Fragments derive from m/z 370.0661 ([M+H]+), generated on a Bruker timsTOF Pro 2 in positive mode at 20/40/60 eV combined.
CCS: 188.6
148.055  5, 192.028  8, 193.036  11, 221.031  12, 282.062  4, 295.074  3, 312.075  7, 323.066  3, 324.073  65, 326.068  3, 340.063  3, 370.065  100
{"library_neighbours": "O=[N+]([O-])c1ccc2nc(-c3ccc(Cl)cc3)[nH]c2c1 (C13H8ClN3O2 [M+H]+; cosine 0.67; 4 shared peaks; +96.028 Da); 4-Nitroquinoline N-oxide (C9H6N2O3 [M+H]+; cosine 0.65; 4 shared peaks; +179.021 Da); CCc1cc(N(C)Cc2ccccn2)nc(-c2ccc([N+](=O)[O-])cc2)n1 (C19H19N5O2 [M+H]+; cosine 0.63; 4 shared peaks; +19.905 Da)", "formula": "C18H12FN3O3S", "name": "7-fluoro-6-[2-(4-nitrophenyl)-1,3-thiazol-4-yl]-1,2,3,4-tetrahydroquinolin-2-one", "smiles": "C1CC(=O)Nc2cc(F)c(-c3csc(-c4ccc([N+](=O)[O-])cc4)n3)cc21"}
